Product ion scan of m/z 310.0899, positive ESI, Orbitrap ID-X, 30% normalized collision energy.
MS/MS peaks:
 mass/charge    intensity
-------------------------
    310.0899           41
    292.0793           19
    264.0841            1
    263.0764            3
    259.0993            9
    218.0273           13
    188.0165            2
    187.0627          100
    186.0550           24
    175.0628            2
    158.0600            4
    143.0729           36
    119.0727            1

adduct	[M+H]+
candidate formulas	C12H14F3NO5 (+0.7 ppm), C18H15NO2S (+0.9 ppm), C10H16F5NO2S (+1.4 ppm), C7H15ClF3N5O3 (+3.5 ppm); 23 CHNOPSFCl formulas within 5 ppm
formula	C18H15NO2S
fragments	292.0793 C18H14NOS+; 263.0764 C17H13NS+; 218.0273 C11H8NO2S+; 187.0627 C11H9NO2+; 186.0550 C11H8NO2+; 158.0600 C10H8NO+; 143.0729 C10H9N+
smiles	c1ccc2cc(C(=O)O)c(CSc3ccc(C)cc3)nc2c1
